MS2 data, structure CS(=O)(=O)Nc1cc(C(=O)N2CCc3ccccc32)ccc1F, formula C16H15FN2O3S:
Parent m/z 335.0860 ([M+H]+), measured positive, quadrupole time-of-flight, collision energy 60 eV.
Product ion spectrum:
s, > 30 %: [137.0277 109.0328]
m, 5–30 %: [255.0944 82.0219 237.0829 [C15H10FN2+] 89.0265 [C6H3N+] 108.0250 [C6H3FN+] 126.0359]
w, ≤ 5 %: [110.0170 190.0665 216.0137 [C8H7FNO3S+] 81.0141 128.0504 98.0405 222.0722 [C15H9FN+] 240.0841 239.0633 217.0762 [C15H9N2+]]
